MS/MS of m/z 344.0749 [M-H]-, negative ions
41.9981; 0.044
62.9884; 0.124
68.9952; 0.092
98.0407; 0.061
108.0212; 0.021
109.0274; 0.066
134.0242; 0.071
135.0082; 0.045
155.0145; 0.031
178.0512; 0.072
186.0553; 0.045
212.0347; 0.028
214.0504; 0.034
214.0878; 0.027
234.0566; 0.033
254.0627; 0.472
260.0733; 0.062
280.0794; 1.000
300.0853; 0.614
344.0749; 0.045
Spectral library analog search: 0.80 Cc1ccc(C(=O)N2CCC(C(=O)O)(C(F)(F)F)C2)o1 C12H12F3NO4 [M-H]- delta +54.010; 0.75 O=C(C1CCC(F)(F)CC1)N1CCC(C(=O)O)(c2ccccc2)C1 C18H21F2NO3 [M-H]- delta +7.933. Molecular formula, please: C15H14F3NO5. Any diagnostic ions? 41.9981 = cyanate. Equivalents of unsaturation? 8. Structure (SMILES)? O=C(c1ccc2c(c1)OCCO2)N1CCC(C(=O)O)(C(F)(F)F)C1. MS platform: Orbitrap ID-X. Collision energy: merged NCE 15/20/60.
